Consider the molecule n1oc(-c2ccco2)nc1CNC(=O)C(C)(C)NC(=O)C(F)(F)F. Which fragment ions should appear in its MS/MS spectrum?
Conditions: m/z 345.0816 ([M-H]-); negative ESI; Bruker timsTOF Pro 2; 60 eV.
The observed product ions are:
(65.003) 2
(67.019) 19
(91.030) 2
(92.014) 21
(92.999) 46
(107.025) 3
(135.020) 100
CCS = 178.5
